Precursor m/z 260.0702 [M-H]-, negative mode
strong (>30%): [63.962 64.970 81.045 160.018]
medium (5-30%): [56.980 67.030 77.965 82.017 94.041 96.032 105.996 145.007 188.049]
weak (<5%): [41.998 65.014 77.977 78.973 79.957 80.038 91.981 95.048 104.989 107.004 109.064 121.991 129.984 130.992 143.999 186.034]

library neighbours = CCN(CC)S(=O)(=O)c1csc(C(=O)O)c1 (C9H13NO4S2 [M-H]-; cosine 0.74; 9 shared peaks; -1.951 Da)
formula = C9H15N3O4S
smiles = CCN(CCC(=O)O)S(=O)(=O)c1cn(C)cn1
instrument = Orbitrap ID-X
collision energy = NCE 60%
